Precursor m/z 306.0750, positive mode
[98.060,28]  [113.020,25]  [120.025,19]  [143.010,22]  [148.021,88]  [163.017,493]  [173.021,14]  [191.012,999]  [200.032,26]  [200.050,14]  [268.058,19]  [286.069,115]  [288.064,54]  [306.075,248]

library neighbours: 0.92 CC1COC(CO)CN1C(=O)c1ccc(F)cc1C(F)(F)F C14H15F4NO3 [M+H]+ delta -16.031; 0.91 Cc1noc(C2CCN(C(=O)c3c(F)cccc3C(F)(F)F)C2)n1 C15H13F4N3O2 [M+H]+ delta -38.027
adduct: [M+H]+
formula: C13H11F4NO3
fragments: 286.069 C13H11F3NO3+, 191.012 C8H3F4O+, 163.017 C7H3F4+
smiles: c1cc(C(=O)N2CCC(C(=O)O)C2)c(C(F)(F)F)cc1F
instrument: Bruker timsTOF Pro 2
collision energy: stepped 20/40/60 eV
ccs: 156.1
